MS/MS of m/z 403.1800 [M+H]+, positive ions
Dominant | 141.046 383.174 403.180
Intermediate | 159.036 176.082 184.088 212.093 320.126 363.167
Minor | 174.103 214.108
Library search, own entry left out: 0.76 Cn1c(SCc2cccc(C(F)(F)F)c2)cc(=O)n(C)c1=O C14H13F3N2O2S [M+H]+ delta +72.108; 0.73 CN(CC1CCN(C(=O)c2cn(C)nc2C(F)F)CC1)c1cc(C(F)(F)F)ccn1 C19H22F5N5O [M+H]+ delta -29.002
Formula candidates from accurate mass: C18H20F2N8O (-0.2 ppm), C20H24ClFN6 (-1.9 ppm), C14H32Cl2N6OS (-2.0 ppm); 60 CHNOPSFCl formulas within 5 ppm
Molecular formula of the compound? C18H20F2N8O
Write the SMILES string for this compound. Cn1cc(C(=O)N2CC3CN(c4ncnc5c4ncn5C)CC3C2)c(C(F)F)n1
MS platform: Orbitrap ID-X
Collision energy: NCE 30
